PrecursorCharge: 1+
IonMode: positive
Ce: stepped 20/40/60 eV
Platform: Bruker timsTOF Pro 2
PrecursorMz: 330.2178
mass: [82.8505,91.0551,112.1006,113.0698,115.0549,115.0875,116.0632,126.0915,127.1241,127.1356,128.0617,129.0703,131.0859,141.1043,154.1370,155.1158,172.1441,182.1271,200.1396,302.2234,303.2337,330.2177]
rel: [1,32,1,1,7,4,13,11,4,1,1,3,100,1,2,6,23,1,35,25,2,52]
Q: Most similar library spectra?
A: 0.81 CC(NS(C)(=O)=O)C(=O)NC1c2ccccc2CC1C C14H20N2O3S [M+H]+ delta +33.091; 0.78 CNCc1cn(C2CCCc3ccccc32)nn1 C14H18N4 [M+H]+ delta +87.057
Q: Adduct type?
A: [M+H]+
Q: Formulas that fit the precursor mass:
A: C11H29ClFN7O (-0.3 ppm), C19H27N3O2 (+0.6 ppm), C14H27F4N3O (+4.6 ppm), C9H28FN9OS (-5.0 ppm), C12H24FN9O (+5.3 ppm); 19 CHNOPSFCl formulas within 10 ppm
Q: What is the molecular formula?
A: C19H27N3O2
Q: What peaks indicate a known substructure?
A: 91.0551 = benzyl/tropylium
Q: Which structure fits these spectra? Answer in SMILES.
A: C1(C)(C)C(=O)N(C)CCN1CC(=O)NC1CCCc2ccccc21
